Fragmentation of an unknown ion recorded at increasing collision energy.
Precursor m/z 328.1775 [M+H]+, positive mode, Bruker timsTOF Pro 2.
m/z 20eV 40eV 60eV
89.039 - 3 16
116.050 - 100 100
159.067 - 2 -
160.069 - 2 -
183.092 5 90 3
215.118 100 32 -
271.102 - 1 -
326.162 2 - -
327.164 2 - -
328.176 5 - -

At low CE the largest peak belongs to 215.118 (C13H15N2O+); by high CE, 116.050 (C8H6N+) is largest.
fragments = 215.118 C13H15N2O+; 183.092 C12H11N2+; 116.050 C8H6N+; 89.039 C7H5+
formula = C17H21N5O2
smiles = CCn1c(C2CC(OC)CN2Cc2cccc(C#N)c2)n[nH]c1=O
